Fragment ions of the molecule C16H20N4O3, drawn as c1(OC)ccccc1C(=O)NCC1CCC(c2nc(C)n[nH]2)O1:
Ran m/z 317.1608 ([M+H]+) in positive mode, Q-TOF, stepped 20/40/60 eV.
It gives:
77.0387 22
92.0260 6
135.0447 100
148.0873 4
166.0981 9
317.1614 40
